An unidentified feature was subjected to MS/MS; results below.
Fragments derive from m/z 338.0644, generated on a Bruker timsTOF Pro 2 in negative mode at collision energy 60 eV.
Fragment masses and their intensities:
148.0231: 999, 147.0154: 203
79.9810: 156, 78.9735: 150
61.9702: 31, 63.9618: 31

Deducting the [M-H]- adduct from the precursor gives 338.0644 + 1.0073 = 339.0717 Da.
10 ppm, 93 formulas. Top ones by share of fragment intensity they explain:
C8H16F3N3O6S +1.4 ppm, 100%
C14H17N3O3S2 +1.6 ppm, 100%
C11H18FN3O4S2 -1.8 ppm, 100%
C9H12F3N7O2S -2.5 ppm, 100%
Parsimony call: C14H17N3O3S2 (+1.6 ppm, RDBE 8) beats C8H16F3N3O6S, which covers the fragments equally but needs more heteroatom kinds.
Which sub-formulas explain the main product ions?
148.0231 C8H6NS-, loss of C6H10N2O3S
147.0154 C8H5NS-, loss of C6H11N2O3S
79.9810 H2NO2S-, loss of C14H14N2OS
78.9735 HNO2S-, loss of C14H15N2OS
63.9618 O2S-, loss of C14H16N3OS
61.9702 NOS-, loss of C14H16N2O2S
The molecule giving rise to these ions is Cc1ccc2snc(C(=O)N3CCC(CS(N)(=O)=O)C3)c2c1 (C14H17N3O3S2).
